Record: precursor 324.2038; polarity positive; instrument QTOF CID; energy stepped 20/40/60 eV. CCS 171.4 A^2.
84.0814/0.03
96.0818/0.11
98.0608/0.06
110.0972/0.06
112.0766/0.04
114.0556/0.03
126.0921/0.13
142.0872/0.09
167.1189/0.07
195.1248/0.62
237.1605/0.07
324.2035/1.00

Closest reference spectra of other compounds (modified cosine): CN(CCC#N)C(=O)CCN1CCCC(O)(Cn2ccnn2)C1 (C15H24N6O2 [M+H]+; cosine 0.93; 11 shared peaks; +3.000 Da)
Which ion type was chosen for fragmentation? [M+H]+
Give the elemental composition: C15H25N5O3
Identify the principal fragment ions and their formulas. 237.1605 C13H21N2O2+; 195.1248 C9H15N4O+; 167.1189 C9H15N2O+; 142.0872 C7H12NO2+; 126.0921 C7H12NO+; 110.0972 C7H12N+; 98.0608 C5H8NO+; 96.0818 C6H10N+
Identify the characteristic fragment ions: 84.0814 = tetrahydropyridinium (piperidine type)
Enter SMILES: O=C(CCN1CCCC(O)(Cn2ccnn2)C1)N1CCOCC1
